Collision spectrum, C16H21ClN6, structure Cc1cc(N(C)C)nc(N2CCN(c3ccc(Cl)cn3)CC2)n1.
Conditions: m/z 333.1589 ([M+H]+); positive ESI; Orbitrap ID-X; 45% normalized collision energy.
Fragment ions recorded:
179.1290 100 C9H15N4+
155.0368 45 C7H8ClN2+
333.1585 12 C16H22ClN6+
181.0526 9 C9H10ClN2+
205.1445 4 C11H17N4+
